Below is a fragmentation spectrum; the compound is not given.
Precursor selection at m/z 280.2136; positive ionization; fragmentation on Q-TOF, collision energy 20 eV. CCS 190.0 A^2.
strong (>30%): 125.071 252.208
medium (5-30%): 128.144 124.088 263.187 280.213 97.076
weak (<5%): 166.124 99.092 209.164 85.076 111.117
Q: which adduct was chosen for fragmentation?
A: [M+H]+
Q: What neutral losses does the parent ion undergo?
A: H3N (ammonia) to 263.187
Q: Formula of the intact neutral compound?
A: C14H25N5O
Q: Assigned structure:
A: NCCCn1cc(C(=O)NCCCC2CCCC2)nn1
